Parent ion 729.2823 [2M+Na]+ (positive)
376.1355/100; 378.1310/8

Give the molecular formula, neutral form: C18H24FNO3S. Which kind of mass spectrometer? Bruker timsTOF Pro 2. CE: 40 eV. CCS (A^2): 257.8.
